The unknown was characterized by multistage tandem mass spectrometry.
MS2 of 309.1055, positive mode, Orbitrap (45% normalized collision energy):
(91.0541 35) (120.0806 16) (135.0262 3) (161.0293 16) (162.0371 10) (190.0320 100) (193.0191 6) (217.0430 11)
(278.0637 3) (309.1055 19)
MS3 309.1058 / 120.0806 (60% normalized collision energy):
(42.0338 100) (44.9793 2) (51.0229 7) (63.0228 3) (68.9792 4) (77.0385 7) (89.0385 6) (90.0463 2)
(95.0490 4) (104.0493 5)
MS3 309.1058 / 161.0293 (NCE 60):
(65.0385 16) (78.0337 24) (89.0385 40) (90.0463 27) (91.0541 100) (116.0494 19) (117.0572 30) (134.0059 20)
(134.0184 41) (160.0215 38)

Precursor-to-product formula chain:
C18H17N2OS+, minus C10H7NOS gives C8H10N+
C18H17N2OS+, minus C9H10NO gives C9H7NS+
Adduct	[M+H]+
Formula	C18H16N2OS
Smiles	CN(Cc1ccccc1)C(=O)c1ccc(-c2cccs2)nc1
Name	N-BENZYL-N-METHYL-6-(THIOPHEN-2-YL)PYRIDINE-3-CARBOXAMIDE
